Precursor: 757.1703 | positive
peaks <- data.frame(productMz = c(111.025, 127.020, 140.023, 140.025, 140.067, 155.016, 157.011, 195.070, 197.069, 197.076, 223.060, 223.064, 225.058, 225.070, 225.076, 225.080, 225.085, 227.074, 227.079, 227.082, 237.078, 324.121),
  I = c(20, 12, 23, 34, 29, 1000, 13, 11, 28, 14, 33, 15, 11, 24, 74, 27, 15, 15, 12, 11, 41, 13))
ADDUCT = [2M+H]+
FORMULA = C18H19ClN2O3S
FRAGMENTS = 237.078 C12H14ClN2O+; 155.016 C7H7O2S+; 140.025 C7H7ClN+
SMILES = Cc1sc(C(=O)O)cc1CN(C)C1CCN(c2ccccc2Cl)C1=O
NAME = 4-({[1-(2-chlorophenyl)-2-oxopyrrolidin-3-yl](methyl)amino}methyl)-5-methylthiophene-2-carboxylic acid
INSTRUMENT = Bruker timsTOF Pro 2
COLLISION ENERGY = 60 eV
CCS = 255.9
